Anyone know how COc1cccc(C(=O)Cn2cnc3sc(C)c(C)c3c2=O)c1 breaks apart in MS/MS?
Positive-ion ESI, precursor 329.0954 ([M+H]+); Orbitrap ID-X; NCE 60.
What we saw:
65.038:0.06 C5H5+ | 91.054:0.28 C7H7+ | 92.049:0.07 | 93.057:0.06 | 95.049:0.07 C6H7O+ | 99.026:0.13 | 121.064:0.82 C8H9O+ | 126.037:0.50 | 135.044:0.06 C8H7O2+ | 138.037:0.10 | 154.032:1.00 | 163.032:0.30 C8H7N2S+ | 164.016:0.07 C8H6NOS+ | 166.032:0.07 | 181.043:0.21 C8H9N2OS+ | 193.043:0.06 C9H9N2OS+
